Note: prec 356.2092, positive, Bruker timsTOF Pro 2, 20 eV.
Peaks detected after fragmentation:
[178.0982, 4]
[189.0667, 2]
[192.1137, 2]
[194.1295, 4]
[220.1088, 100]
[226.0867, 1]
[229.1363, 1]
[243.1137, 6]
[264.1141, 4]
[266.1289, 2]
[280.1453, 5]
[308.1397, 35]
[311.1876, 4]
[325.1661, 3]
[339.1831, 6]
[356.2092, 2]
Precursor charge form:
[M+H]+
Monoisotopic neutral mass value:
355.2008
Any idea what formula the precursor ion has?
C19H26N5O2+
Which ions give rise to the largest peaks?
339.1831 C19H23N4O2+, 308.1397 C18H18N3O2+, 280.1453 C17H18N3O+, 264.1141 C16H14N3O+, 243.1137 C14H15N2O2+, 220.1088 C11H14N3O2+, 194.1295 C10H16N3O+, 178.0982 C9H12N3O+
m/z 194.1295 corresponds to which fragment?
C10H16N3O+
What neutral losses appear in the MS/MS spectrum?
H3N (ammonia) to 339.1831
Which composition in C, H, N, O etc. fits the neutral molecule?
C19H25N5O2
What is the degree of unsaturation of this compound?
10
Substructure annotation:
amide; lactam; primary amine; benzene ring; pyrazole
Structure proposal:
c1(CN)cc(C)cc(NC(=O)C2CCC(=O)N(C)C2c2cnn(C)c2)c1
Common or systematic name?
N-[3-(aminomethyl)-5-methylphenyl]-1-methyl-2-(1-methyl-1H-pyrazol-4-yl)-6-oxopiperidine-3-carboxamide
